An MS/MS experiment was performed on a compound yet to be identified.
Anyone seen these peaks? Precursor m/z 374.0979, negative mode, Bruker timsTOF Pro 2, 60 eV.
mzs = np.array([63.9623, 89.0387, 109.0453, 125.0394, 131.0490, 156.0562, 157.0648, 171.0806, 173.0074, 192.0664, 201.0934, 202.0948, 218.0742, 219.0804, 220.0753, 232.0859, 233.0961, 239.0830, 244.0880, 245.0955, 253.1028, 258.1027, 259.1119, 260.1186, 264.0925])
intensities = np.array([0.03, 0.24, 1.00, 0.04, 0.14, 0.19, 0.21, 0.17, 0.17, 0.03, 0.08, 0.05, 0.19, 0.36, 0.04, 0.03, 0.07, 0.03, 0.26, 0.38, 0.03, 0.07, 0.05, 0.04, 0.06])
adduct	[M-H]-
formula	C18H18FN3O3S
name	2-fluoro-6-methyl-N-[2-(oxolan-2-yl)-1H-1,3-benzodiazol-5-yl]benzene-1-sulfonamide
smiles	S(=O)(=O)(Nc1ccc2[nH]c(C3CCCO3)nc2c1)c1c(C)cccc1F
